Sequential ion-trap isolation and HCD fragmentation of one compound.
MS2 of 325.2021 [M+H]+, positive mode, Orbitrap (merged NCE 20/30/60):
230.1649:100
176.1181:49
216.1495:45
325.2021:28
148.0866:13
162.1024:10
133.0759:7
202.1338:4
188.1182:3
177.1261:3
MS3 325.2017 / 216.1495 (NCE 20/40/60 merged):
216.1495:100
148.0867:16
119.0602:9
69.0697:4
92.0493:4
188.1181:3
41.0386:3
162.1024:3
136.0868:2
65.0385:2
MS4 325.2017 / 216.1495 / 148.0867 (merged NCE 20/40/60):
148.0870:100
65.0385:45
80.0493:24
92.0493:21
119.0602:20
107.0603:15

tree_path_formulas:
C19H25N4O+, minus C6H7NO gives C13H18N3+, minus C5H8 gives C8H10N3+
Elemental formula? C19H24N4O. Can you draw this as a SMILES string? Cc1nc2c(c(N3CCCC(COc4ccncc4)C3)n1)CCC2.
